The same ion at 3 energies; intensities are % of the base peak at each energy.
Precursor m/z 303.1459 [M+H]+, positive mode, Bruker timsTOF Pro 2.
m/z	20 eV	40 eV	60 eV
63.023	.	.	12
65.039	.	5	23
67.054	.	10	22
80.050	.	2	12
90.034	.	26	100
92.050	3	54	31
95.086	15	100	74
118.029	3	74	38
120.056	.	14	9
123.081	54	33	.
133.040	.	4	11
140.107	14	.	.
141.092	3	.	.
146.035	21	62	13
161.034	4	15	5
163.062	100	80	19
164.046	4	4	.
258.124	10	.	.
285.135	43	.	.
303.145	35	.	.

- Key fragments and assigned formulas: 285.135 C15H17N4O2+; 163.062 C7H7N4O+; 146.035 C7H4N3O+; 140.107 C8H14NO+; 123.081 C8H11O+; 120.056 C6H6N3+; 95.086 C7H11+; 92.050 C6H6N+
- What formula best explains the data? C15H18N4O3
- Inferred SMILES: CC1(NC(=O)c2ccc3[nH]nnc3c2)CCCCC1C(=O)O
